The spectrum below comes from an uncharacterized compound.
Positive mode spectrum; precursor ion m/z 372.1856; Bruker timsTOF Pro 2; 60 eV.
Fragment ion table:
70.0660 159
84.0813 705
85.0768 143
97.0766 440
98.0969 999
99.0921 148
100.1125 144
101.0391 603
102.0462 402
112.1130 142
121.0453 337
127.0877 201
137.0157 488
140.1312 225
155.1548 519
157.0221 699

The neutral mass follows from [M+H]+ as 372.1856 - 1.0073 = 371.1783 Da.
Formula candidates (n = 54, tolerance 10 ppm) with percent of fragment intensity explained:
C18H27ClFN3O2 +2.0 ppm, 100%
C16H26FN5O2S -2.2 ppm, 100%
C16H23F2N5O3 +3.8 ppm, 100%
C19H22FN5O2 +6.9 ppm, 100%
C21H23F2N3O -7.0 ppm, 100%
The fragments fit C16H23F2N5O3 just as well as C18H27ClFN3O2, but the true formula is C18H27ClFN3O2 (+2.0 ppm, RDBE 6).
Peak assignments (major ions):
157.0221 C8H7ClF+, loss of C10H21N3O2
155.1548 C9H19N2+, loss of C9H9ClFNO2
137.0157 C8H6Cl+, loss of C10H22FN3O2
121.0453 C8H6F+, loss of C10H22ClN3O2
98.0969 C6H12N+, loss of C12H16ClFN2O2
97.0766 C5H9N2+, loss of C13H19ClFNO2
84.0813 C5H10N+, loss of C13H18ClFN2O2
Each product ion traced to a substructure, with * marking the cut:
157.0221 *C(C)c1c(F)cccc1Cl
155.1548 *N1CCN(CC(*)(C)C)C(C)C1
137.0157 *c1cccc(Cl)c1C(*)C
121.0453 *c1cccc(F)c1C(*)C
Structure: CC(NC(=O)N1CCN(CC(C)(C)O)C(C)C1)c1c(F)cccc1Cl (C18H27ClFN3O2).
